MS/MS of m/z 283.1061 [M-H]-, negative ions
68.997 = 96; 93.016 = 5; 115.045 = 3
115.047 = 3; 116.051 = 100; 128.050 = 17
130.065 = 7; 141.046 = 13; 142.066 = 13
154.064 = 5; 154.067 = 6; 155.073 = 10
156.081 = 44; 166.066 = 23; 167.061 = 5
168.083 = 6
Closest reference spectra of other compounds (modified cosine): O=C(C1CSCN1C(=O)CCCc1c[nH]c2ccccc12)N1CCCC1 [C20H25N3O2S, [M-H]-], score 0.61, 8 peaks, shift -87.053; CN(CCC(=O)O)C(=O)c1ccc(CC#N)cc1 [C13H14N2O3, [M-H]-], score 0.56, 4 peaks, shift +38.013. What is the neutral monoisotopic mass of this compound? 284.1136. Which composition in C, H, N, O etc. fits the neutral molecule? C14H15F3N2O. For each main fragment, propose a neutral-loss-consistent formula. 156.081 C11H10N-; 116.051 C8H6N-; 68.997 CF3-. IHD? 7. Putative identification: 4-(1H-indol-3-yl)-N-(2,2,2-trifluoroethyl)butanamide. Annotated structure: O=C(CCCc1c[nH]c2ccccc12)NCC(F)(F)F. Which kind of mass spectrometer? Bruker timsTOF Pro 2. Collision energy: 60 eV. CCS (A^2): 154.9.
